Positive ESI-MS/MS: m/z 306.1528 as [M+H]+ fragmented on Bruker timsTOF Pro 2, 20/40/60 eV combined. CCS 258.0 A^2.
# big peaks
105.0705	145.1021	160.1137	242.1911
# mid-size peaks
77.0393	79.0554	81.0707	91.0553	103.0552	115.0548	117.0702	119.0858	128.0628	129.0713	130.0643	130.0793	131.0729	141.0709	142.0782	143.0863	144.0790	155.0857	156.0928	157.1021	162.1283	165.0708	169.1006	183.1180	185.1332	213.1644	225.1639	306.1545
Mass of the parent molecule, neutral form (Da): 305.1449. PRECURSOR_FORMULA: C17H24NO2S+. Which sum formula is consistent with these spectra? C17H23NO2S. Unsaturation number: 7. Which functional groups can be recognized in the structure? sulfonamide; benzene ring. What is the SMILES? C1(C)CN(S(=O)(=O)CC2CC23CC3)C1c1cccc(C)c1.
